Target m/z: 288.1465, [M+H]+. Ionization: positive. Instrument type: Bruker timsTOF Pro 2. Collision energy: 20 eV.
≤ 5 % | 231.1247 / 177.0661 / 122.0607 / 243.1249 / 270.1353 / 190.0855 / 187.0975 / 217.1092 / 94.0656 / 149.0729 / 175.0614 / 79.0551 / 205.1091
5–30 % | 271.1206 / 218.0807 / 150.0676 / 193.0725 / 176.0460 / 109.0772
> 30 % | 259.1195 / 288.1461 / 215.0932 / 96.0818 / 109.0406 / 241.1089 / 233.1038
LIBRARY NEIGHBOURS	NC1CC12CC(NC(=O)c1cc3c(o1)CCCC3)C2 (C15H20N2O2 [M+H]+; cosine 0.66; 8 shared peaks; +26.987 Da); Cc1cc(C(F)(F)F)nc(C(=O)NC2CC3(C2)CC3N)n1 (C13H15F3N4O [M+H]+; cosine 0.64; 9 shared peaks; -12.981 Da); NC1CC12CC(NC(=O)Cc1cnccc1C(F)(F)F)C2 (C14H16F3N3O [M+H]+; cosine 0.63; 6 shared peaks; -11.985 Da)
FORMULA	C14H17N5O2
PRECURSOR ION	C14H18N5O2+
FRAGMENTS	259.1195 C13H15N4O2+, 215.0932 C11H11N4O+, 96.0818 C6H10N+
GROUPS	amide, primary amine, pyrazole
SMILES	Cn1ccc(-c2cc(C(=O)NC3CC4(C3)CC4N)no2)n1
